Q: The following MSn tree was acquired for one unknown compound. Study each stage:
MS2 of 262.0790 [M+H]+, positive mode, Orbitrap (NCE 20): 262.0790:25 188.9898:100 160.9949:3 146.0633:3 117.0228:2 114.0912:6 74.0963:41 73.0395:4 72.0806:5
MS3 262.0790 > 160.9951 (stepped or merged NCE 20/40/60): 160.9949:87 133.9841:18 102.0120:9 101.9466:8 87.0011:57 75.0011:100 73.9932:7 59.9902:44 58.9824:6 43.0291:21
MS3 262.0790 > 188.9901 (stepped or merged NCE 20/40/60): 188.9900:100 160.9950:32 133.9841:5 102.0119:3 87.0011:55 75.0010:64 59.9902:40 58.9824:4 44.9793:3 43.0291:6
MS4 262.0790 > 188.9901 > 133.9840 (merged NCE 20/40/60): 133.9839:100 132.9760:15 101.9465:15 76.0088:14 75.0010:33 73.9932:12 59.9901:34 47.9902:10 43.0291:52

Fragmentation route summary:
C8H16N5OS2+ -(C5H11NO)-> C3H5N4S2+
C8H16N5OS2+ -(C4H11N)-> C4H5N4OS2+ -(C2HNO)-> C2H4N3S2+
- From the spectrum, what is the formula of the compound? C8H15N5OS2
- Best-matching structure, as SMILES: CCN(CC)C(=O)CSc1n[nH]c(=S)n1N
